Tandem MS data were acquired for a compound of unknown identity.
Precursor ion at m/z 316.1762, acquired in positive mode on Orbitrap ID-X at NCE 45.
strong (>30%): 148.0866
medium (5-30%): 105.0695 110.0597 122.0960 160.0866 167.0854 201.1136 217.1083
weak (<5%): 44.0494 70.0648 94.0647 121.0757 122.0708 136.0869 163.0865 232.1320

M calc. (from [M+H]+): 316.1762 - 1.0073 = 315.1689 Da
Formula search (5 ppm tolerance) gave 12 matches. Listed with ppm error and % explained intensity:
C16H29NOS2 -0.4 ppm, 21%
C11H22ClN9 +0.8 ppm, 80%
C16H21N5O2 -1.9 ppm, 100%
C15H25NO6 +2.3 ppm, 21%
C8H23ClFN9O -2.8 ppm, 9%
In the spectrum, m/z 110.0597 is attributed to C6H8NO+ from C16H21N5O2, which C11H22ClN9 cannot reproduce.
Best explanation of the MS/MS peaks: C16H21N5O2 (-1.9 ppm, RDBE 9).
Sub-formulas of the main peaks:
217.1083 C11H13N4O+, loss of C5H9NO
201.1136 C11H13N4+, loss of C5H9NO2
160.0866 C9H10N3+, loss of C7H12N2O2
148.0866 C8H10N3+, loss of C8H12N2O2
122.0708 C6H8N3+, loss of C10H14N2O2
110.0597 C6H8NO+, loss of C10H14N4O
94.0647 C6H8N+, loss of C10H14N4O2
70.0648 C4H8N+, loss of C12H14N4O2
44.0494 C2H6N+, loss of C14H16N4O2
Give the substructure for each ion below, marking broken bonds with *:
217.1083 *CC(=O)N(C)C1CN(c2ccc(C)nn2)C1
148.0866 *C1CN(c2ccc(C)nn2)C1
110.0597 *Cc1c(C)noc1C
Our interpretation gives 2-(3,5-dimethyl-1,2-oxazol-4-yl)-N-methyl-N-[1-(6-methylpyridazin-3-yl)azetidin-3-yl]acetamide (C16H21N5O2): Cc1ccc(N2CC(N(C)C(=O)Cc3c(C)noc3C)C2)nn1
